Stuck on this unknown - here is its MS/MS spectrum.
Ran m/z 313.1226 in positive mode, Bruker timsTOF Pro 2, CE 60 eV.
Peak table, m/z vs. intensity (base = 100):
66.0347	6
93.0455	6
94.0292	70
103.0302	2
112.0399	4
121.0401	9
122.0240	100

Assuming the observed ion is [M+H]+, M is 313.1226 - 1.0073 = 312.1153 Da.
Considering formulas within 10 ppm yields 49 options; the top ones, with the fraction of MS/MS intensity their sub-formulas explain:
C12H14F2N6O2 +2.2 ppm, 100%
C14H20N2O4S +3.0 ppm, 100%
C7H15ClF2N10 +5.0 ppm, 100%
In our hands C14H20N2O4S and C12H14F2N6O2 covered the product ions equally; we went with C14H20N2O4S (+3.0 ppm, RDBE 6).
Subformula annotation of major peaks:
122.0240 C6H4NO2+, loss of C8H17NO2S
121.0401 C6H5N2O+, loss of C8H16O3S
94.0292 C5H4NO+, loss of C9H17NO3S
93.0455 C5H5N2+, loss of C9H16O4S
66.0347 C4H4N+, loss of C10H17NO4S
For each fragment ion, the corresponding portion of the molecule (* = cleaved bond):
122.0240 *Oc1ncccc1C(*)=O
121.0401 *NC(=O)c1cccnc1*
94.0292 *Oc1ncccc1*
Match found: C14H20N2O4S / CC(C)Oc1ncccc1C(=O)NC1(C)CCS(=O)(=O)C1
